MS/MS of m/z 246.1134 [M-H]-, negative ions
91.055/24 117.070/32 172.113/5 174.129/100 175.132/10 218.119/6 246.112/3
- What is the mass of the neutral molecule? 247.1208
- What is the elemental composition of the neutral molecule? C14H17NO3
- How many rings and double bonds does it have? 7
- Resolved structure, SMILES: C1(Cc2ccccc2)CCN(C(=O)C(=O)O)CC1
- Which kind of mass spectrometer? Bruker timsTOF Pro 2
- Which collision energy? stepped 20/40/60 eV
- CCS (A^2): 252.5
